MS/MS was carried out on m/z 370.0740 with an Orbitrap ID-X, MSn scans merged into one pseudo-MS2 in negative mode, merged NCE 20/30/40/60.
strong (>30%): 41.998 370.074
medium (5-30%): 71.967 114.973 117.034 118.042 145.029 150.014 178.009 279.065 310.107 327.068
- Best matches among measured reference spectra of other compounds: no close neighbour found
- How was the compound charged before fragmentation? [M-H]-
- Neutral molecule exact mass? 371.0827
- Give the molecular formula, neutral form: C19H17NO5S
- Are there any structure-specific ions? 41.998 = cyanate
- What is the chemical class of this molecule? Organic oxygen compounds > Organooxygen compounds > Carbonyl compounds
- What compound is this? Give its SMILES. COc1cccc(C(=O)COc2ccc(CC3SC(=O)NC3=O)cc2)c1
